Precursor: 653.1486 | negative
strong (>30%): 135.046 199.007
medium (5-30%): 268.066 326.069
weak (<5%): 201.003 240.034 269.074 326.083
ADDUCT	[2M-H]-
FORMULA	C14H17NO6S
PRECURSOR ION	C28H33N2O12S2-
FRAGMENTS	326.069 C14H16NO6S-, 199.007 C8H7O4S-, 135.046 C8H7O2-
SMILES	c12cccc(S(=O)(=O)N(CC(=O)O)C3CCC3)c1OCCO2
INSTRUMENT	Bruker timsTOF Pro 2
COLLISION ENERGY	60 eV
CCS	233.9
